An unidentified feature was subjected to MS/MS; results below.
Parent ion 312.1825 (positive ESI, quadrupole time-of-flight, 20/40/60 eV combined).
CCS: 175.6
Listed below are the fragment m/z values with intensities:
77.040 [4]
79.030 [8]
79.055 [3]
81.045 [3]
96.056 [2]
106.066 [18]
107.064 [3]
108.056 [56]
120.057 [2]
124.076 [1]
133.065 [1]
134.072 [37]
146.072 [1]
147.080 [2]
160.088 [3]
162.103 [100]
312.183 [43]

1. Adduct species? [M+H]+
2. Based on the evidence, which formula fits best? C17H21N5O
3. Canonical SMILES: Cc1cnc(C(=O)NC2CCN(c3ncccn3)CC2)c(C)c1
